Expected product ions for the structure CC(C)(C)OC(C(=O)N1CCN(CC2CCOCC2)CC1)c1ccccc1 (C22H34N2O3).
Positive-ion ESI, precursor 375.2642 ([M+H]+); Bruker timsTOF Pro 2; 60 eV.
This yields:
**STRONG, over 30%** 77.0391	79.0548	84.0688	91.0548	97.0768	107.0495
**MEDIUM, 5 to 30%** 81.0705	83.0607	97.0655	99.0810	182.1419
**WEAK, up to 5%** 67.0553	69.0705	72.0818	105.0702	140.1073
CCS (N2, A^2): 197.0
